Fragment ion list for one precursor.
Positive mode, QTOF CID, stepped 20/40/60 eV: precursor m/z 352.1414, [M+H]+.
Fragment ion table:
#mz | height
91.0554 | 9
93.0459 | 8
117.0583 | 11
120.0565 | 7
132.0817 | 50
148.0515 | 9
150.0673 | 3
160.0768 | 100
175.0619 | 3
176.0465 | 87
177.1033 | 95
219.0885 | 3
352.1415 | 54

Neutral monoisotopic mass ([M+H]+): 352.1414 - 1.0073 = 351.1341 Da
Only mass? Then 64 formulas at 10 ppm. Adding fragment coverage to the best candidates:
C15H18FN5O4 -0.5 ppm, 100%
C16H22N3O4P -1.9 ppm, 100%
C17H22ClN3O3 -2.4 ppm, 100%
C18H17N5O3 +2.8 ppm, 100%
C13H18ClN9O +5.2 ppm, 100%
Coverage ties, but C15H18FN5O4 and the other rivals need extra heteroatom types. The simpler C18H17N5O3 is right (+2.8 ppm; RDBE 13).
Peak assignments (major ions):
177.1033 C10H13N2O+, loss of C8H5N3O2
176.0465 C8H6N3O2+, loss of C10H12N2O
160.0768 C10H10NO+, loss of C8H8N4O2
148.0515 C7H6N3O+, loss of C11H12N2O2
132.0817 C9H10N+, loss of C9H8N4O3
117.0583 C8H7N+, loss of C10H11N4O3
91.0554 C7H7+, loss of C11H11N5O3; benzyl/tropylium
Putative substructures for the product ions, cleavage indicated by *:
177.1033 *NCCN1C(=O)Cc2ccccc21
176.0465 *C(=O)c1cnc2c(cnn2C)c1O
160.0768 *CCN1C(=O)Cc2ccccc21
148.0515 *c1cnc2c(cnn2C)c1O
So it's C1C(=O)N(CCNC(=O)c2cnc3c(cnn3C)c2O)c2ccccc21, which fits C18H17N5O3.
